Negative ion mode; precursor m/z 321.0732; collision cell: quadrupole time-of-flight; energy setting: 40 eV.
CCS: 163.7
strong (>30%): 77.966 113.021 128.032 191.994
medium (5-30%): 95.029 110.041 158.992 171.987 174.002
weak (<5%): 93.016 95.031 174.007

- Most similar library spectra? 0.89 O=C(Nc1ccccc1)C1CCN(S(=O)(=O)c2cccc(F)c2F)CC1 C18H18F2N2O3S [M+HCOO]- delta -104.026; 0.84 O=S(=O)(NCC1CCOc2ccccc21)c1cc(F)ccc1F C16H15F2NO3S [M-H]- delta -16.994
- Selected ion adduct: [M-H]-
- Composition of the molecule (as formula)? C12H16F2N2O4S
- What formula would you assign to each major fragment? 191.994 C6H4F2NO2S-, 171.987 C6H3FNO2S-, 158.992 C6H4FO2S-, 113.021 C6H3F2-, 77.966 NO2S-
- Please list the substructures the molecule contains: carboxylic acid; primary amine; sulfonamide; benzene ring; aryl fluoride
- What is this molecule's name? (2S)-6-amino-2-(2,3-difluorobenzenesulfonamido)hexanoic acid
- Any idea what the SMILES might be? NCCCCC(NS(=O)(=O)c1cccc(F)c1F)C(=O)O
